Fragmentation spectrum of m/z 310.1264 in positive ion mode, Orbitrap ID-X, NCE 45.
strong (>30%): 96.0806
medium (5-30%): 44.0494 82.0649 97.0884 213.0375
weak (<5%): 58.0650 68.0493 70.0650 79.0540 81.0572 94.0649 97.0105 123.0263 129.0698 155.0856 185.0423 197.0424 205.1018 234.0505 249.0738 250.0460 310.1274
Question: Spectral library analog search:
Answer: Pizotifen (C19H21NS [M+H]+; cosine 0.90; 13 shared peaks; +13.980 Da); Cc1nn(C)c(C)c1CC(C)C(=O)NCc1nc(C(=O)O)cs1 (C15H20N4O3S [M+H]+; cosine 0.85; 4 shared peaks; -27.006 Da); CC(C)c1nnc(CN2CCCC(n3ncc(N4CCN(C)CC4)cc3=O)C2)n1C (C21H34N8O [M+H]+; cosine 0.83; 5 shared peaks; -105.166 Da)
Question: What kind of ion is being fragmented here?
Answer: [M+H]+
Question: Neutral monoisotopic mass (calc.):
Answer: 309.1187
Question: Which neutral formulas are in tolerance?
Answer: C11H21ClFN5S (+0.3 ppm), C19H19NOS (+1.3 ppm), C11H20F5NOS (+1.8 ppm), C14H14F3N5 (-3.3 ppm), C7H19F3N5O3P (+4.4 ppm); 16 CHNOPSFCl formulas within 5 ppm
Question: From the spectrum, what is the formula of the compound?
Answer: C19H19NOS
Question: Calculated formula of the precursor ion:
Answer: C19H20NOS+
Question: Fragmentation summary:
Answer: 97.0884 C6H11N+, 96.0806 C6H10N+, 44.0494 C2H6N+
Question: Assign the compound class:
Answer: Cycloheptathiophenes
Question: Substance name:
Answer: ketotifen
Question: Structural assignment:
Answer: CN1CCC(=C2c3ccccc3CC(=O)c3sccc32)CC1
